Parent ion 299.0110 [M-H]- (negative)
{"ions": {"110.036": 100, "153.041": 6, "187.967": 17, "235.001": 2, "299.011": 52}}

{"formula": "C11H10Cl2N4O2", "fragments": "187.967 C7H4Cl2NO-; 153.041 C5H5N4O2-; 110.036 C4H4N3O-", "groups": "amide; benzene ring; aryl chloride", "smiles": "Nc1nnc(CCNC(=O)c2cc(Cl)ccc2Cl)o1", "instrument": "Bruker timsTOF Pro 2", "collision_energy": "20 eV", "ccs": "167.2"}
